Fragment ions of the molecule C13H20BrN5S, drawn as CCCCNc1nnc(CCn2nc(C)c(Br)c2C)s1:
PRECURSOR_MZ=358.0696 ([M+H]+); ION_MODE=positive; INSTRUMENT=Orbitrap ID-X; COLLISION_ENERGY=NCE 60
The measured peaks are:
weak [up to 5%]: 69.044 59.990 55.054 [C4H7+] 43.029 41.038 [C3H5+]
medium [5 to 30%]: 111.001 [C4H3N2S+] 86.006 73.010 57.070 [C4H9+]
strong [over 30%]: 184.090 [C8H14N3S+] 128.027 [C4H6N3S+] 75.001
